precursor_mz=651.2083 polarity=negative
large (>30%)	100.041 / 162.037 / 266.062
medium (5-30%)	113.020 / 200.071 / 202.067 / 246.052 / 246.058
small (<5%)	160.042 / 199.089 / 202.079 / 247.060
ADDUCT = [2M-H]-
FORMULA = C15H16F2N2O4
RDBE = 8
SMILES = CC(=O)NC(CC(=O)NC1(C(=O)O)CC1)c1c(F)cccc1F
INSTRUMENT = Bruker timsTOF Pro 2
COLLISION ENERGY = 60 eV
CCS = 241.6
